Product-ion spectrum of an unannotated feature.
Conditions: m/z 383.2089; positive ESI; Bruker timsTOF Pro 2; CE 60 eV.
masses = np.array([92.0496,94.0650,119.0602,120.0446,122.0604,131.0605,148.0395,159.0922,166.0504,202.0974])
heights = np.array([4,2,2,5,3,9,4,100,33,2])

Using [M+H]+, the arithmetic 383.2089 - 1.0073 gives 382.2016 Da for M.
With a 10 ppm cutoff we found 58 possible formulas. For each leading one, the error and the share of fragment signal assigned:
C18H27FN4O4 0.0 ppm, 100%
C14H26N10OS +1.2 ppm, 100%
C19H31N2O4P -1.4 ppm, 100%
C20H31ClN2O3 -1.8 ppm, 100%
C21H26N4O3 +3.0 ppm, 100%
Fragment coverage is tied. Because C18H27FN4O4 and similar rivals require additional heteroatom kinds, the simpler C21H26N4O3 is chosen (+3.0 ppm; RDBE 11).
Fragment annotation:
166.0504 C8H8NO3+, loss of C13H19N3
159.0922 C10H11N2+, loss of C11H16N2O3
148.0395 C8H6NO2+, loss of C13H21N3O
131.0605 C8H7N2+, loss of C13H20N2O3
120.0446 C7H6NO+, loss of C14H21N3O2
Matched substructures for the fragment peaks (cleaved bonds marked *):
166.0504 *OC(=O)c1c(C)[nH]c(C(*)=O)c1C
159.0922 *CCCc1nc2ccccc2[nH]1
148.0395 *C(=O)c1[nH]c(C)c(C(*)=O)c1C
131.0605 *Cc1nc2ccccc2[nH]1
The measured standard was propan-2-yl 5-{[3-(1H-1,3-benzodiazol-2-yl)propyl]carbamoyl}-2,4-dimethyl-1H-pyrrole-3-carboxylate (C21H26N4O3), SMILES Cc1[nH]c(C(=O)NCCCc2nc3ccccc3[nH]2)c(C)c1C(=O)OC(C)C.
Alternative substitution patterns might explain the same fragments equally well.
